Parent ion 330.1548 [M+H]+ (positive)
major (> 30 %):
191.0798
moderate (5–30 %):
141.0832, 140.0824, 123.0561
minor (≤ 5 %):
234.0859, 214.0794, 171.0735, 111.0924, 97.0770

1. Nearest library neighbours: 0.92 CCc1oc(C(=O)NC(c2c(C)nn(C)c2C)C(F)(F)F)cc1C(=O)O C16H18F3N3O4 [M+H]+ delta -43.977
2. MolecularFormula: C14H18F3N5O
3. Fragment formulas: 191.0798 C8H10F3N2+; 140.0824 C6H10N3O+; 123.0561 C6H7N2O+; 97.0770 C5H9N2+
4. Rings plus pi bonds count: 7
5. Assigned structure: Cc1cnn(C)c1C(=O)NC(c1c(C)nn(C)c1C)C(F)(F)F
6. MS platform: Bruker timsTOF Pro 2
7. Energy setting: 40 eV
8. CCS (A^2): 174.2
